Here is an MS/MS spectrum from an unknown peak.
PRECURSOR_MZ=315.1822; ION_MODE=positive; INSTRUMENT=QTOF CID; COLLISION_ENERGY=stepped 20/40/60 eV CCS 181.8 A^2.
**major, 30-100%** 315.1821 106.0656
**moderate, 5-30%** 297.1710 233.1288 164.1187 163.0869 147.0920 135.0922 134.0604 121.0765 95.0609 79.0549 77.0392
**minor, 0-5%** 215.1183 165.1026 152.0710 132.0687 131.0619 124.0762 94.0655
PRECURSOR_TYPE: [M+H]+
What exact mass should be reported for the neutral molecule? 314.1743
For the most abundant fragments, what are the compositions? 163.0869 C9H11N2O+, 147.0920 C9H11N2+, 134.0604 C8H8NO+, 106.0656 C7H8N+, 77.0392 C6H5+
Lost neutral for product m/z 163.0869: C8H12N2O
Molecular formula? C17H22N4O2
Index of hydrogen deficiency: 9
Please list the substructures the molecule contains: amide, alcohol, pyridine, pyrrolidine, pyrazole
Please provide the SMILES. CCc1ccnc(C(=O)N2CC(CO)C(c3cnn(C)c3)C2)c1
